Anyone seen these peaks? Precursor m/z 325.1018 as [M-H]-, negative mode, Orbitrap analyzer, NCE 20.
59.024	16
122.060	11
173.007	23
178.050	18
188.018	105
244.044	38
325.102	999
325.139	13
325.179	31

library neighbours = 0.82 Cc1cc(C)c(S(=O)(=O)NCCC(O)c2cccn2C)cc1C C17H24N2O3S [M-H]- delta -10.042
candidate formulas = C15H22ClF3S (+2.4 ppm), C15H19FN2O3S (-3.0 ppm), C9H19ClN6O5 (-4.5 ppm); 32 CHNOPSFCl formulas within 5 ppm
formula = C15H19FN2O3S
precursor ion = C15H18FN2O3S-
groups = alcohol; sulfonamide; benzene ring; aryl fluoride
smiles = Cc1cc(S(=O)(=O)NCCC(O)c2cccn2C)ccc1F
